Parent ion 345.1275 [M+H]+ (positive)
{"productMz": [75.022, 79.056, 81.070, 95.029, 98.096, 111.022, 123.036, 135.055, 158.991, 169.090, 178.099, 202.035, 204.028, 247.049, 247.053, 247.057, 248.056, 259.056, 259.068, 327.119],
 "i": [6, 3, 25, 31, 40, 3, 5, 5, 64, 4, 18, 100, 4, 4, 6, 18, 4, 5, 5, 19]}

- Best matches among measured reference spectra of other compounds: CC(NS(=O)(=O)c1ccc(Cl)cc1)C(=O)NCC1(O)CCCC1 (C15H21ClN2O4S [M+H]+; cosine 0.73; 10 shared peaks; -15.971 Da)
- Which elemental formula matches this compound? C15H21FN2O4S
- Assigned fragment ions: 327.119 C15H20FN2O3S+; 259.056 C10H12FN2O3S+; 202.035 C8H9FNO2S+; 158.991 C6H4FO2S+; 98.096 C6H12N+; 95.029 C6H4F+; 81.070 C6H9+; 75.022 C6H3+
- Which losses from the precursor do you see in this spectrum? H2O (water) to 327.119
- Please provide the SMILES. C1(CO)(CCNC(=O)C(C)NS(=O)(=O)c2ccccc2F)CC1
- MS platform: Bruker timsTOF Pro 2
- CE: stepped 20/40/60 eV
- CCS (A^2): 175.8
